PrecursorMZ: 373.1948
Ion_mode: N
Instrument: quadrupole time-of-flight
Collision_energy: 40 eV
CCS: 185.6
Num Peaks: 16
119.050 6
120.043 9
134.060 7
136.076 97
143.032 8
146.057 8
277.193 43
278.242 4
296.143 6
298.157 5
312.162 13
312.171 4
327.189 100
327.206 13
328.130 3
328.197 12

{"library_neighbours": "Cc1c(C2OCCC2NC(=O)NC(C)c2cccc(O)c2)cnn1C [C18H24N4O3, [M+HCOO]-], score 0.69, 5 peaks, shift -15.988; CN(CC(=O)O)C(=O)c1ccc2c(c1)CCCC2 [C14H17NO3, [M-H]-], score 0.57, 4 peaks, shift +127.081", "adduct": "[M+HCOO]-", "candidate_formulas": "C17H26F2N2O2 (+1.1 ppm), C12H24N8O3 (-1.6 ppm), C20H25FN2O (+4.6 ppm); 26 CHNOPSFCl formulas within 10 ppm", "formula": "C17H26F2N2O2", "fragments": "327.189 C17H25F2N2O2-; 143.032 C7H5F2O-; 136.076 C8H10NO-", "smiles": "CNC(CC(C)(C)C)C(=O)NC(C)c1cccc(OC(F)F)c1"}
